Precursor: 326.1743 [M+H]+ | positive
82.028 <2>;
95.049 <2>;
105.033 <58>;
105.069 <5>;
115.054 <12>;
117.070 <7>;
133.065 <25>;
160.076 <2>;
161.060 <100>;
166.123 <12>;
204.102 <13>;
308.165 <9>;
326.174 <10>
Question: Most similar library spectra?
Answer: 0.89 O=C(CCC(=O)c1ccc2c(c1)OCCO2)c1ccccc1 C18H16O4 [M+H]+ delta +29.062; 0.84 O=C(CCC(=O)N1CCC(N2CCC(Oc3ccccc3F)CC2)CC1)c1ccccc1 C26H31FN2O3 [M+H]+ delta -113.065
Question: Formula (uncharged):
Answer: C20H23NO3
Question: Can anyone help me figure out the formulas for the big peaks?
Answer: 204.102 C12H14NO2+; 161.060 C10H9O2+; 133.065 C9H9O+; 115.054 C9H7+; 105.033 C7H5O+
Question: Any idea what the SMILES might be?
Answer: O(CCNC(=O)CCC(=O)c1ccccc1)c1c(C)cccc1C
Question: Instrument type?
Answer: Orbitrap ID-X
Question: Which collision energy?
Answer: stepped or merged NCE 15/20/60
